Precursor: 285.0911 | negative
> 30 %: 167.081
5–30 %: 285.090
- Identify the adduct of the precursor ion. [M-H]-
- Identify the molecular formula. C12H18N2O4S
- Candidate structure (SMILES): Cc1nn(C2CCS(=O)(=O)C2)c(C)c1CCC(=O)O
- Which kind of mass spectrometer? Orbitrap ID-X
- Energy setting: NCE 20
